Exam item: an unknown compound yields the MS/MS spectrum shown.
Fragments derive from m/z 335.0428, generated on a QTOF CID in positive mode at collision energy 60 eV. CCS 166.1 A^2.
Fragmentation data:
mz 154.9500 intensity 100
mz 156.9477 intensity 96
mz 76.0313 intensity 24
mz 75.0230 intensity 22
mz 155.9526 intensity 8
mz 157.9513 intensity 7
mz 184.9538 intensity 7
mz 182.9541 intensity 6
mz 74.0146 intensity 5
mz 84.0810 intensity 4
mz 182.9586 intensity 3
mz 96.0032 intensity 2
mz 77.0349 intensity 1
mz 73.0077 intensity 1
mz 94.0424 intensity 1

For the [M+H]+ case the neutral comes to 335.0428 - 1.0073 = 334.0355 Da.
Allowing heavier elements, C12H19BrN2O2S fits at +1.4 ppm (RDBE 4).
Reading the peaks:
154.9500 C6H4Br+, loss of C6H16N2O2S
84.0810 C5H10N+, loss of C7H10BrNO2S
76.0313 C6H4+, loss of C6H16BrN2O2S
75.0230 C6H3+, loss of C6H17BrN2O2S
74.0146 C6H2+, loss of C6H18BrN2O2S
Portions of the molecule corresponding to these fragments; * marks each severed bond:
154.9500 *c1ccccc1Br
84.0810 *C(N)(CC)CC
76.0313 *c1ccccc1*
75.0230 *c1ccccc1*
The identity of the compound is CCC(N)(CC)CNS(=O)(=O)c1ccccc1Br, formula C12H19BrN2O2S.
